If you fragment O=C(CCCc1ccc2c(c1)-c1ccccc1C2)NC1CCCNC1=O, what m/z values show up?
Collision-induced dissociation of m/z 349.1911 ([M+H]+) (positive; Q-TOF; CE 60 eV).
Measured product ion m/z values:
179.0857 999 <C14H11+>
70.0653 660 <C4H8N+>
178.0782 631 <C14H10+>
202.0776 255 <C16H10+>
165.0701 166 <C13H9+>
192.0932 128 <C15H12+>
193.1004 112 <C15H13+>
217.1010 107 <C17H13+>
215.0861 100 <C17H11+>
166.0769 97 <C13H10+>
115.0866 80 <C5H11N2O+>
97.0762 76 <C5H9N2+>
216.0922 70 <C17H12+>
191.0847 55 <C15H11+>
167.0843 30 <C13H11+>
177.0698 26 <C14H9+>
